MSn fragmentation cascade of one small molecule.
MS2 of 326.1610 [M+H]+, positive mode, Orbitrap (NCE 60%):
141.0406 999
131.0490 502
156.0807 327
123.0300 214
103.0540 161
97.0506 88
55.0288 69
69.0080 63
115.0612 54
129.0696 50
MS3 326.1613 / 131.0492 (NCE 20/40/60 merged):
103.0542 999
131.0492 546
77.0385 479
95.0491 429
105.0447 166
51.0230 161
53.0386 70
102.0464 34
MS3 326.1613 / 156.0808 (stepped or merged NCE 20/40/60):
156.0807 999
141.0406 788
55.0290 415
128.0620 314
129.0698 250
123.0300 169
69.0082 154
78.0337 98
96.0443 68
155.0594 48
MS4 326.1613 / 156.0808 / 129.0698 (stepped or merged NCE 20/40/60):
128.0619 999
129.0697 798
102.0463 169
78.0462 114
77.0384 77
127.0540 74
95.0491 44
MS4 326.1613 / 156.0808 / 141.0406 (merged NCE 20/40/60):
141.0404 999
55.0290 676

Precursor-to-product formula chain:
C17H20N5O2+, minus C8H13N5O gives C9H7O+
C17H20N5O2+, minus C6H10N4O2 gives C11H10N+, minus CHN gives C10H9+
1. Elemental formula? C17H19N5O2
2. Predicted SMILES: COCc1nc(NC(=O)CC(c2ccccc2)n2cccc2)n[nH]1
